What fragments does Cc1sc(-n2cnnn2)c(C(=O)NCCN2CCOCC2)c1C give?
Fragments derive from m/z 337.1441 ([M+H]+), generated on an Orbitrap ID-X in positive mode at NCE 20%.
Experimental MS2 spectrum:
**Dominant, 30-100%** 114.0914; 222.0700
**Intermediate, 5-30%** 282.1278; 100.0758; 154.0323; 248.1400; 157.0974; 197.0747; 153.0483
**Minor, 0-5%** 249.1478; 195.0591; 155.0817; 181.0434; 70.0651
